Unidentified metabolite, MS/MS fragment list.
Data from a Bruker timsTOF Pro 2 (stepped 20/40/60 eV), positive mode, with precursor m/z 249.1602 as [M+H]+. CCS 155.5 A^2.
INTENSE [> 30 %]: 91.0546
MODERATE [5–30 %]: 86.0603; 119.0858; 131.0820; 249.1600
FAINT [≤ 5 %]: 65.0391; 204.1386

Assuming [M+H]+, what neutral mass results? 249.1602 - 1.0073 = 248.1529 Da.
Filtering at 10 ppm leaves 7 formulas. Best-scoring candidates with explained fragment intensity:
C14H20N2O2 +1.8 ppm, 100%
C11H21FN2O3 -2.8 ppm, 15%
C7H17FN8O +8.0 ppm, 18%
Result: C14H20N2O2 explains the most MS/MS signal at +1.8 ppm, RDBE 6.
Interpretation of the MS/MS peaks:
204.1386 C13H18NO+, loss of formamide (or NH3 + CO) (CH3NO)
131.0820 C5H11N2O2+, loss of C9H10
119.0858 C9H11+, loss of C5H10N2O2
91.0546 C7H7+, loss of C7H14N2O2; benzyl/tropylium
86.0603 C4H8NO+, loss of C10H13NO
Annotation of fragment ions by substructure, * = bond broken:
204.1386 *C1CN(CC(C)c2ccccc2)CCO1
131.0820 *N1CCOC(C(N)=O)C1
119.0858 *CC(C)c1ccccc1
91.0546 *C(*)c1ccccc1
Everything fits 4-(2-phenylpropyl)morpholine-2-carboxamide, C14H20N2O2, SMILES CC(CN1CCOC(C(N)=O)C1)c1ccccc1.
